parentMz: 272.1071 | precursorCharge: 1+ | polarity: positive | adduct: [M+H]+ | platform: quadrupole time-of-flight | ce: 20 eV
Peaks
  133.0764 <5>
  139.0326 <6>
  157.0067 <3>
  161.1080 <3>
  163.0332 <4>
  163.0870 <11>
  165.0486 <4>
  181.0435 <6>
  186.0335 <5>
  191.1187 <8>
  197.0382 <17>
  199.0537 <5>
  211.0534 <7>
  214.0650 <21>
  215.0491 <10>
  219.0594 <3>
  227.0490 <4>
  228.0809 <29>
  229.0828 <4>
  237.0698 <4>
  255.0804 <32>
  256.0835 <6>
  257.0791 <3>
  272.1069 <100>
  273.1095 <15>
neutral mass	271.0991
neutral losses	H3N (ammonia) to 255.0804
formula	C11H17N3O3S
smiles	CC1CN(c2ncccc2S(N)(=O)=O)CCCO1
